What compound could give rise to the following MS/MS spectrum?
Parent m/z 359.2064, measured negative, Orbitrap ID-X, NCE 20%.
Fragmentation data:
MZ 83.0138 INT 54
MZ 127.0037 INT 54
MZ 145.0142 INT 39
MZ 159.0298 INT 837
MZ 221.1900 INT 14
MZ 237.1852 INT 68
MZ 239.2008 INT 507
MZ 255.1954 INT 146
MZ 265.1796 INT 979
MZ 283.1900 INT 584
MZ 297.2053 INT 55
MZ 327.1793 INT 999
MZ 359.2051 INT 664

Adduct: [M-H]-
Neutral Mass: 360.2148
Precursor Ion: C18H31O7-
Neutral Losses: CH4O (methanol) to 327.1793
Formula: C18H32O7
Class: Tricarboxylic acids and derivatives
Groups: carboxylic acid; ester; alcohol; methoxy; long alkyl chain
Smiles: CCCCCCCCCCC(C(=O)O)C(O)(CCC(=O)OC)C(=O)O
